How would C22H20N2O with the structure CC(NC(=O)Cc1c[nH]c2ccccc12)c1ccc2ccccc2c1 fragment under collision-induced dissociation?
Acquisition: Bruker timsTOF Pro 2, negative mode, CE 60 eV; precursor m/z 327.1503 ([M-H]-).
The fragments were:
0-5% | 157.0516; 143.0614; 141.0467
30-100% | 128.0510; 116.0514; 130.0663; 127.0549
